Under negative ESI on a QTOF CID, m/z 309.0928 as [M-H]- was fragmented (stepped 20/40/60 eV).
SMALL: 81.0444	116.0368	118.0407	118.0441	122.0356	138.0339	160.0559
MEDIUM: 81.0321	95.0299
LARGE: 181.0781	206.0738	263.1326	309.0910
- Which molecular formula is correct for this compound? C14H16ClFN4O
- Report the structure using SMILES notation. COC1CC(c2ncn[nH]2)N(Cc2ccc(F)cc2Cl)C1
- Assigned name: 5-[(2S,4R)-1-[(2-chloro-4-fluorophenyl)methyl]-4-methoxypyrrolidin-2-yl]-1H-1,2,4-triazole
